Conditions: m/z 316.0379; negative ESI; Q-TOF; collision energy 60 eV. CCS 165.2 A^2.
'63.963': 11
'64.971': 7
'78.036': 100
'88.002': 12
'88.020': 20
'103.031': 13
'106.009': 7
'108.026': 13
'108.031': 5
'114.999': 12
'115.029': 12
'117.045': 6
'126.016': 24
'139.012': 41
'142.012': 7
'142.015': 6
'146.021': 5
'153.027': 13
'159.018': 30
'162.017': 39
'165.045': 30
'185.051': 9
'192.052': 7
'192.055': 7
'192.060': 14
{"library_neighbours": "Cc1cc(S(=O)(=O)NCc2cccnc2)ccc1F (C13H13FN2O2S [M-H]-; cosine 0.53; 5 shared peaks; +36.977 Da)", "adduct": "[M-H]-", "neutral_mass": "317.0446", "formula": "C12H10F3N3O2S", "precursor_ion": "C12H9F3N3O2S-", "smiles": "O=S(=O)(NCc1cccnc1)c1ccc(C(F)(F)F)cn1"}
